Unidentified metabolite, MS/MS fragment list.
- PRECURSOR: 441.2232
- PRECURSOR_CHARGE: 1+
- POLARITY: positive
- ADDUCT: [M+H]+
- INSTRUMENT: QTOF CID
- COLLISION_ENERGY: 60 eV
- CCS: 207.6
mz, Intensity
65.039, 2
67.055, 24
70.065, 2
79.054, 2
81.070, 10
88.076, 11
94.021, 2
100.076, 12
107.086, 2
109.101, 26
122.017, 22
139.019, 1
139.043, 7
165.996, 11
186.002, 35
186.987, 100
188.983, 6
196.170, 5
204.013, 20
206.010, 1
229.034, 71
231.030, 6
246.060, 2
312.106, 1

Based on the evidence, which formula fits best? C22H33FN2O4S. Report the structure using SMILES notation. CC(C)S(=O)(=O)c1ccc(F)c(C(=O)NCC2(CN3CCOCC3)CCCCC2)c1.
